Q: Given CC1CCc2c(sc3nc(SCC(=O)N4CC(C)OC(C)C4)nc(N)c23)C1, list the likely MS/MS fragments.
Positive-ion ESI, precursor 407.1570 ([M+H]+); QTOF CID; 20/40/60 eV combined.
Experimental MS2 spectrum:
minor | 407.1586 [C19H27N4O2S2+]
intermediate | 163.0332
dominant | 205.0807 [C11H13N2S+]	264.0634 [C12H14N3S2+]	292.0591 [C13H14N3OS2+]
Ion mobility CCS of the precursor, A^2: 200.8
